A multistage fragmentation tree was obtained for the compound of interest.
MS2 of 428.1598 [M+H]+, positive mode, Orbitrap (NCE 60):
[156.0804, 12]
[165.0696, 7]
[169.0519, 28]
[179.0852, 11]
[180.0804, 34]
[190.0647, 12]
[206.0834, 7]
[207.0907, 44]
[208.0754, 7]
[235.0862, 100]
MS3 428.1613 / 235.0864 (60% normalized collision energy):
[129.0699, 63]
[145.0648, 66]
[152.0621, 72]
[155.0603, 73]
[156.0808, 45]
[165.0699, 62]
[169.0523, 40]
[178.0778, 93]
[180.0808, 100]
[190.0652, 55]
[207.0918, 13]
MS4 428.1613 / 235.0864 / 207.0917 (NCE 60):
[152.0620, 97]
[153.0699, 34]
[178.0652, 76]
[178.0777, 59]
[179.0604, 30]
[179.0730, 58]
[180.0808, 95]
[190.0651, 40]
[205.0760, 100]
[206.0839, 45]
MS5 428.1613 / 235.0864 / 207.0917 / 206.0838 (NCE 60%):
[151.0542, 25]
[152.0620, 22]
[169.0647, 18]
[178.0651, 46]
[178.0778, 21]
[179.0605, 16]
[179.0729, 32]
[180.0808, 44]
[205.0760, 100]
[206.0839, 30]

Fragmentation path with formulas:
C25H22N3O4+, minus C10H11NO3 gives C15H11N2O+, minus CO gives C14H11N2+, minus H gives C14H10N2+
1. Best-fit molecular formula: C25H21N3O4
2. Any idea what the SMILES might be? O=C(Cn1nc(-c2ccc3ccccc3c2)ccc1=O)NC(Cc1ccccc1)C(=O)O
